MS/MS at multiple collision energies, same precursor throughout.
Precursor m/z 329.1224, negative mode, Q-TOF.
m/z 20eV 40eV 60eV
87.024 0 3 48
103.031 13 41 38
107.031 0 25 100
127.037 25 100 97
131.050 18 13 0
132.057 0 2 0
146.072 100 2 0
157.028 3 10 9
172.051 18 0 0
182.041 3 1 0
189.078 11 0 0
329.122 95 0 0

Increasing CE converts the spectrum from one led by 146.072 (C8H8N3-) to one led by 107.031 (C7H4F-).
- Adduct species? [M-H]-
- Fragment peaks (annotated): 189.078 C9H9N4O-, 172.051 C9H6N3O-, 146.072 C8H8N3-, 127.037 C7H5F2-, 107.031 C7H4F-, 103.031 C6H3N2-, 87.024 C7H3-
- Formula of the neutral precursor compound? C17H16F2N4O
- Deduced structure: CN(CC(=O)NCCc1cc(F)cc(F)c1)c1ccc(C#N)cn1
